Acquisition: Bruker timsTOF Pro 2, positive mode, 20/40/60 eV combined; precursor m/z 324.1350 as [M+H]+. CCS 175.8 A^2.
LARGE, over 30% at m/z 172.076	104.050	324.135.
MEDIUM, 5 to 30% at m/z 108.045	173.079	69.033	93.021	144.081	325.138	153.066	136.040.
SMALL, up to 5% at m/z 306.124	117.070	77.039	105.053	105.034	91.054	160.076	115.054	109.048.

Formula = C18H17N3O3
Fragments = 306.124 C18H16N3O2+; 172.076 C11H10NO+; 153.066 C7H9N2O2+; 144.081 C10H10N+; 136.040 C7H6NO2+; 108.045 C6H6NO+; 93.021 C5H3NO+; 77.039 C6H5+
Diagnostic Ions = 77.039 = phenyl
Groups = amide; methoxy; benzene ring; pyridine
Smiles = COc1cccc(C(=O)NCCc2coc(-c3ccccc3)n2)n1
